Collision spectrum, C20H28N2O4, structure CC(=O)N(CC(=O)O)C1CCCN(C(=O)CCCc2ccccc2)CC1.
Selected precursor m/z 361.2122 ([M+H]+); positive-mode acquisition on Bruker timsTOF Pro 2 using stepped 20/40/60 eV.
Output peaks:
HIGH (over 30%): 361.2126 [C20H29N2O4+] 319.2019 [C18H27N2O3+] 215.1397 [C10H19N2O3+] 98.0966 [C6H12N+] 91.0545 [C7H7+]
MID (5 to 30%): 244.1697 [C16H22NO+] 147.0809 [C10H11O+] 129.0703 [C10H9+]
LOW (up to 5%): 273.1961 [C17H25N2O+] 128.0622 [C10H8+] 96.0810 [C6H10N+] 81.0699 [C6H9+]
